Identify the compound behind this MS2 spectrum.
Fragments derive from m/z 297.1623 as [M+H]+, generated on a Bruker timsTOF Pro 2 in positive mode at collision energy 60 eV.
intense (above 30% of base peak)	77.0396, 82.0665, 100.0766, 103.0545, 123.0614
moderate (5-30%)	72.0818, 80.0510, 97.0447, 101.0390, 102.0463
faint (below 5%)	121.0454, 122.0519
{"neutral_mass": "296.1536", "precursor_ion": "C15H22FN2O3+", "formula": "C15H21FN2O3", "rdbe": "6", "smiles": "COCc1cc(CNC(=O)C2NCCOC2C)ccc1F"}
